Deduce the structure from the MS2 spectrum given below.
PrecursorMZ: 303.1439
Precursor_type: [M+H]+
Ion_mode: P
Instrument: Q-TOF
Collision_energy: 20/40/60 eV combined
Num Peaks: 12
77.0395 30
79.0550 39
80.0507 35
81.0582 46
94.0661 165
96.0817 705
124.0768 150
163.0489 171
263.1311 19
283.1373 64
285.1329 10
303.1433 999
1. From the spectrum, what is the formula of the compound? C13H17F3N4O
2. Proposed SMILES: Cn1nc(C(F)(F)F)cc1CNC(=O)C12CCC1CNC2
